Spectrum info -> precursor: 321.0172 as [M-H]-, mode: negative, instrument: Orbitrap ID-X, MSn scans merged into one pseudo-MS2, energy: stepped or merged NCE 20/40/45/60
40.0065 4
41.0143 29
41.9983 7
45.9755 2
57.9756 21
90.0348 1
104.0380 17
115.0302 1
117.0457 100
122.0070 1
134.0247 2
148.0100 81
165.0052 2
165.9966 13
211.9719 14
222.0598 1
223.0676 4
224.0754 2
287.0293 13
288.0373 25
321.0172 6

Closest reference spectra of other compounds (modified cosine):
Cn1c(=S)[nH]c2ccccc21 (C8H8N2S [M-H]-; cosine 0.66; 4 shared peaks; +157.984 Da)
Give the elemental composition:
C14H11FN2O2S2
Looking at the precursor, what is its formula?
C14H10FN2O2S2-
What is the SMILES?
O=S1(=O)N=C(SCc2ccc(F)cc2)Nc2ccccc21
